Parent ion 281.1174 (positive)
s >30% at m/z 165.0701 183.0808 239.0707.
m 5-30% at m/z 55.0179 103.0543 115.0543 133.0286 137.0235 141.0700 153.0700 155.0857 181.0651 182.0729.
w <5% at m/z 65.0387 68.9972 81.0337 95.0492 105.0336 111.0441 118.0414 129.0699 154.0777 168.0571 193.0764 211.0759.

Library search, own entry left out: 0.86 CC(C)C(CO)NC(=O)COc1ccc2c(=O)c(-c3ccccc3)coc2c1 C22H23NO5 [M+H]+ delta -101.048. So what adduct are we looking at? [M+H]+. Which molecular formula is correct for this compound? C18H16O3. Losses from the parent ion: C3H6 (propene) to 239.0707. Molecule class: Isoflavonoids / Isoflav-2-enes. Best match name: ipriflavone. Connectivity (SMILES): CC(C)Oc1ccc2c(=O)c(-c3ccccc3)coc2c1. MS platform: Orbitrap ID-X. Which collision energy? NCE 60%.
